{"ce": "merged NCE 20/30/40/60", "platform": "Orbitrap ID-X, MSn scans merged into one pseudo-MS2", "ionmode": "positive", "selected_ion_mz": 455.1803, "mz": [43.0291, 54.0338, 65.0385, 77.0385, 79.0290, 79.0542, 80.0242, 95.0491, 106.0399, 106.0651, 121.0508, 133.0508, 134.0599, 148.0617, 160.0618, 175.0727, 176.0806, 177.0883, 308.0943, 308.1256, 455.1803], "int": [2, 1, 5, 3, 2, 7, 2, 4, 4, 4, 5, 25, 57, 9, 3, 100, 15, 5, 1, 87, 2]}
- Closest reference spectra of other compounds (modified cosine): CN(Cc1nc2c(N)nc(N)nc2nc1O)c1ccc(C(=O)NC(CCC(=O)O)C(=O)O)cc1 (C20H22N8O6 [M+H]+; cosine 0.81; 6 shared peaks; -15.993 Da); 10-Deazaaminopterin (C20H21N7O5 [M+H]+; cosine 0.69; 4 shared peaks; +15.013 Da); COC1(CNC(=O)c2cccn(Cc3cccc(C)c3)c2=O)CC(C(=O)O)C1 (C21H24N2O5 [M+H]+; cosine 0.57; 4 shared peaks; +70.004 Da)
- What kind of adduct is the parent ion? [M+H]+
- Determine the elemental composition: C20H22N8O5
- Give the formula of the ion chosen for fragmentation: C20H23N8O5+
- Assign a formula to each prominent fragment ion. 308.1256 C15H14N7O+, 177.0883 C7H9N6+, 176.0806 C7H8N6+, 175.0727 C7H7N6+, 148.0617 C6H6N5+, 134.0599 C8H8NO+, 106.0651 C7H8N+, 79.0542 C6H7+
- Are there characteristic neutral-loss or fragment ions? 77.0385 = phenyl
- RDBE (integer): 14
- Assigned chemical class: Carboxylic acids and derivatives / Amino acids, peptides, and analogues
- Can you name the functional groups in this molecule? carboxylic acid; amide; aniline nitrogen; benzene ring; pyrimidine
- Best-matching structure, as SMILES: CN(Cc1cnc2nc(N)nc(N)c2n1)c1ccc(C(=O)NC(CCC(=O)O)C(=O)O)cc1
- Proposed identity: methotrexate
